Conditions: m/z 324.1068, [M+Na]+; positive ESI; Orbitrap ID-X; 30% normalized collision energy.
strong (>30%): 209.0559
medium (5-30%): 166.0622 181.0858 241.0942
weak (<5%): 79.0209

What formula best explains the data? C14H15N5O3. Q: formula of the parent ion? C14H15N5NaO3+. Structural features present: amide; methoxy; benzene ring. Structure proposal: COCCNC(=O)c1nnn2c1c(=O)[nH]c1cc(C)ccc12. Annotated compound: N-(2-METHOXYETHYL)-7-METHYL-4-OXO-4H,5H-[1,2,3]TRIAZOLO[1,5-A]QUINOXALINE-3-CARBOXAMIDE.
